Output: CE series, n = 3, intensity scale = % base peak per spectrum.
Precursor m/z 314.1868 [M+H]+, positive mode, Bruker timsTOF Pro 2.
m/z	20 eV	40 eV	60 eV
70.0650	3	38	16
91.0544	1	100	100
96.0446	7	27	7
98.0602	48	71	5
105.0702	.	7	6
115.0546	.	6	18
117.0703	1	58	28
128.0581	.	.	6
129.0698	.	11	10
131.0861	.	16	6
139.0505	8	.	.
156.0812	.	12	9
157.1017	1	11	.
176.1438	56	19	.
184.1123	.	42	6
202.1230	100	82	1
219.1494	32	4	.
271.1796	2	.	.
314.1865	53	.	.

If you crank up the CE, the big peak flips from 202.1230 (C13H16NO+) to 91.0544 (C7H7+).
Which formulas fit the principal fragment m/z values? 219.1494 C13H19N2O+; 202.1230 C13H16NO+; 184.1123 C13H14N+; 176.1438 C12H18N+; 157.1017 C12H13+; 156.0812 C11H10N+; 131.0861 C10H11+; 129.0698 C10H9+. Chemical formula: C18H23N3O2. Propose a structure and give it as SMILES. Cc1ocnc1CNC(=O)N1CCCC1CCc1ccccc1.
